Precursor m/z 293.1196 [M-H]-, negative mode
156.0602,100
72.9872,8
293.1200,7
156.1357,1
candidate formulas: C12H24ClN2O2P (+1.6 ppm), C12H18N6OS (+2.0 ppm), C10H23N4O2PS (-3.6 ppm); 30 CHNOPSFCl formulas within 10 ppm
formula: C12H18N6OS
fragments: 156.0602 C6H10N3S-
name: 1-(5-tert-butyl-1,3,4-thiadiazol-2-yl)-3-(1-ethyl-1H-pyrazol-4-yl)urea
smiles: CCn1cc(NC(=O)Nc2nnc(C(C)(C)C)s2)cn1
instrument: Bruker timsTOF Pro 2
collision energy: 20/40/60 eV combined
ccs: 178.5
